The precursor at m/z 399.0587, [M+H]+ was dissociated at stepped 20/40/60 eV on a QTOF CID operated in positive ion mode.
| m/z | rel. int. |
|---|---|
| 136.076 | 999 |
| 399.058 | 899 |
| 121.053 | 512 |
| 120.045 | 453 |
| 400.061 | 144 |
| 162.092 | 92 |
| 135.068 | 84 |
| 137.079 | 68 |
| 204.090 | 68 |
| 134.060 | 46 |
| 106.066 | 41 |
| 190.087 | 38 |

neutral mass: 398.0503
precursor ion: C17H17ClFN2O4S+
fragments: 204.090 C11H12N2O2+, 190.087 C11H12NO2+, 136.076 C8H10NO+, 134.060 C8H8NO+, 120.045 C7H6NO+
formula: C17H16ClFN2O4S
rdbe: 10
groups: lactam, methoxy, sulfonamide, benzene ring, aryl fluoride, aryl chloride
smiles: COc1ccccc1N1CCC(NS(=O)(=O)c2cc(Cl)ccc2F)C1=O
name: 5-chloro-2-fluoro-N-[1-(2-methoxyphenyl)-2-oxopyrrolidin-3-yl]benzene-1-sulfonamide
